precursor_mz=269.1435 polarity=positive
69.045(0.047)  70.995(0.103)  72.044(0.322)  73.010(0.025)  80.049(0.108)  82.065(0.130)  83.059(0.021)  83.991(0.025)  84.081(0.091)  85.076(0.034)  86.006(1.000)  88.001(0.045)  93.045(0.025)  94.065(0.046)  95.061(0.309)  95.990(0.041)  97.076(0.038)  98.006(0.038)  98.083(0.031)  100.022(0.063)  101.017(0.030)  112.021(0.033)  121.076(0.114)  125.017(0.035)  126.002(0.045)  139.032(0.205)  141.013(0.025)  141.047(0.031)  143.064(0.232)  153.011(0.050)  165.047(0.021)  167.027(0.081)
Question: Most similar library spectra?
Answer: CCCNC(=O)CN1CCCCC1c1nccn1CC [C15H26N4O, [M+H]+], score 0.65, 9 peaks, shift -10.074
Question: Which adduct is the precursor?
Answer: [M+H]+
Question: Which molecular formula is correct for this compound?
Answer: C12H20N4OS
Question: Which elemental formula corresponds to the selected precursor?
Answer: C12H21N4OS+
Question: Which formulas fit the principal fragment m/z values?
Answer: 143.064 C6H11N2S+, 139.032 C6H7N2S+, 72.044 C3H6NO+
Question: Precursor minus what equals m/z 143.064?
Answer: C6H10N2O
Question: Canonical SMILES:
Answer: Cc1nc(N2CCN(C)CC2)sc1C(=O)N(C)C
Question: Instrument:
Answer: Bruker timsTOF Pro 2
Question: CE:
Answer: 60 eV
Question: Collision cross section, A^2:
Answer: 164.6
